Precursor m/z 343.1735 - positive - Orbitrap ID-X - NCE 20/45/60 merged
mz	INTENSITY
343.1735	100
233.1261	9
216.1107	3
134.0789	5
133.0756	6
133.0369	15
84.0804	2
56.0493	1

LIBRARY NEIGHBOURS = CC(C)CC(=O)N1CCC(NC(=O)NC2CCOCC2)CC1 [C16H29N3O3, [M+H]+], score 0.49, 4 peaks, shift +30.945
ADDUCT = [M+Na]+
FORMULA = C16H24N4O3
DIAGNOSTIC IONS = 84.0804 = tetrahydropyridinium (piperidine type)
SMILES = Cc1cnc(OC2CCN(C(=O)NCC3CCCO3)CC2)nc1
